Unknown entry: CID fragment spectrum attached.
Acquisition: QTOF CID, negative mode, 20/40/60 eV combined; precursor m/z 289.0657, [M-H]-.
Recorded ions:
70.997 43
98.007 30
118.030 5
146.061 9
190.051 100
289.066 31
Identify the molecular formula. C14H14N2O3S
Detected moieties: carboxylic acid, amide, benzene ring, thiazole
Which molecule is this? 3-[4-(4-methyl-1,3-thiazole-5-amido)phenyl]propanoic acid
Structure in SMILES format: Cc1ncsc1C(=O)Nc1ccc(CCC(=O)O)cc1
